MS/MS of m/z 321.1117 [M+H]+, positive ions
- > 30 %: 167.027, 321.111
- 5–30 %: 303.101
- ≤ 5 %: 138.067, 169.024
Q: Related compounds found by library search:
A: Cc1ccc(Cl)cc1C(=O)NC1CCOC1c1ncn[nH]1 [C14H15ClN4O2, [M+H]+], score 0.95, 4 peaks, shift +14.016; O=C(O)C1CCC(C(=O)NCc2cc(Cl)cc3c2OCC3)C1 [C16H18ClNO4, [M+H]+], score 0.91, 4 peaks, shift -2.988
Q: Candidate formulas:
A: C15H17ClN4O2 (+1.3 ppm), C13H18F6S (+3.4 ppm), C18H15F3O2 (+6.3 ppm), C18H21FS2 (-7.6 ppm), C21H14F2O (+9.8 ppm); 71 CHNOPSFCl formulas within 10 ppm
Q: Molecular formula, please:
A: C15H17ClN4O2
Q: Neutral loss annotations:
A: H2O (water) to 303.101
Q: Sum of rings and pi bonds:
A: 9
Q: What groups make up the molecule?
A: amide, benzene ring, aryl chloride
Q: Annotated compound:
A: 2-chloro-4,5-dimethyl-N-[(2R,3S)-2-(1H-1,2,4-triazol-5-yl)oxolan-3-yl]benzamide
Q: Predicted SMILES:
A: Cc1cc(Cl)c(C(=O)NC2CCOC2c2ncn[nH]2)cc1C
Q: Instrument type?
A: Bruker timsTOF Pro 2
Q: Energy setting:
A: 20 eV
Q: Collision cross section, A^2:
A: 172.2
